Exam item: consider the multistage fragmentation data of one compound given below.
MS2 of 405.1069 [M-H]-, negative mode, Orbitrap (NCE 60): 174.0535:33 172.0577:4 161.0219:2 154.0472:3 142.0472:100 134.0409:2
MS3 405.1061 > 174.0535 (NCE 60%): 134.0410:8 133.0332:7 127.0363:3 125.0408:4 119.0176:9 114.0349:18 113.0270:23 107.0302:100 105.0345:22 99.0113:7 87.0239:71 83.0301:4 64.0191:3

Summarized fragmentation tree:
C20H16F3N2O4- -(C12H9NO4)-> C8H7F3N-
Give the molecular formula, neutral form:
C20H17F3N2O4
Based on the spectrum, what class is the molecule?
Anilides
SMILES:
COc1cccc2c1c(O)c(C(=O)N(C)c1ccc(C(F)(F)F)cc1)c(=O)n2C
Putative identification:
Tasquinimod
